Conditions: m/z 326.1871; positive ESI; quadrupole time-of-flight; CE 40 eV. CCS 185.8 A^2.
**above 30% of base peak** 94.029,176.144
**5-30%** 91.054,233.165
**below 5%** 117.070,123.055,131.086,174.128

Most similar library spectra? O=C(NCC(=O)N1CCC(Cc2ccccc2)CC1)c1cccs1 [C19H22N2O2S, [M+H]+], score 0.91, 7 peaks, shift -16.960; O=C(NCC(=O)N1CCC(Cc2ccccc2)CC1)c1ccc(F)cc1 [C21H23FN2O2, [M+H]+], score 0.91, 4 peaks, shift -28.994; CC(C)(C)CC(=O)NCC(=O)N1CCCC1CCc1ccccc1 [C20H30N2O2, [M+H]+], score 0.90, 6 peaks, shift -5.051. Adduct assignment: [M+H]+. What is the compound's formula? C19H23N3O2. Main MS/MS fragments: 233.165 C14H21N2O+; 176.144 C12H18N+; 117.070 C9H9+; 94.029 C5H4NO+; 91.054 C7H7+. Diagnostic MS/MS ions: 91.054 = benzyl/tropylium. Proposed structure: O=C(NCC(=O)N1CCC(Cc2ccccc2)CC1)c1ccc[nH]1.
